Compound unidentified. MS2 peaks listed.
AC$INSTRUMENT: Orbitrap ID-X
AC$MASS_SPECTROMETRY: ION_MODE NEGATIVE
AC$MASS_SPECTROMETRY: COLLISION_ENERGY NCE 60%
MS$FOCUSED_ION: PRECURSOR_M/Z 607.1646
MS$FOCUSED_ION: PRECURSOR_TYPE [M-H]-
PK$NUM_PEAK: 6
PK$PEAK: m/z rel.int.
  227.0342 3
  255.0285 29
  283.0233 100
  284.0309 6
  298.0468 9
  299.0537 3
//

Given [M-H]-, one obtains M = 607.1646 + 1.0073 = 608.1719 Da.
Note: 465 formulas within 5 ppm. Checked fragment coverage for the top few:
C30H26F2N4O8 0.0 ppm, 100%
C32H23F3N8S 0.0 ppm, 100%
C28H32O15 -3.7 ppm, 100%
Tied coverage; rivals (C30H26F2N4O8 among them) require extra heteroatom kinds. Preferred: C28H32O15, -3.7 ppm, RDBE 13.
Diagnostic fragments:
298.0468 C16H10O6-, loss of C12H21O9
284.0309 C15H8O6-, loss of C13H23O9
283.0233 C15H7O6-, loss of C13H24O9
Candidate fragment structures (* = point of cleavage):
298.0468 *Oc1cc(O)c2c(=O)c(O*)c(-c3ccc(OC)cc3)oc2c1
Pathway/superclass/class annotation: Shikimates and Phenylpropanoids / Flavonoids / Flavonols
Record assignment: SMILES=COc1ccc(-c2oc3cc(OC4OC(C)C(O)C(O)C4O)cc(O)c3c(=O)c2OC2OC(CO)C(O)C(O)C2O)cc1; formula=C28H32O15
